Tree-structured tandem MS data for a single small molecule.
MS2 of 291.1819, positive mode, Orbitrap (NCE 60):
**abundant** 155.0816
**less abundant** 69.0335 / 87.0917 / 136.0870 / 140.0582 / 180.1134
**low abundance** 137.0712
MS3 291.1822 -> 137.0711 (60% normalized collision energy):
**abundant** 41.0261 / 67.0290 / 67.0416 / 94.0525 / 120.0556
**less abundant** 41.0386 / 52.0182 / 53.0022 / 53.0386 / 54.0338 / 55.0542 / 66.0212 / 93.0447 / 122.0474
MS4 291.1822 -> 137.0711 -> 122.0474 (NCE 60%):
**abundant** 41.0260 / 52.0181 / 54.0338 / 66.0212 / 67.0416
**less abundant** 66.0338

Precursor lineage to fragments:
C15H23N4O2+ -(C8H14N2O)-> C7H9N2O+ -(CH3)-> C6H6N2O+
ADDUCT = [M+H]+
FORMULA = C15H22N4O2
SMILES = CC(C)c1cc(C(=O)N2CCN(C(=O)C3CC3)CC2)n[nH]1
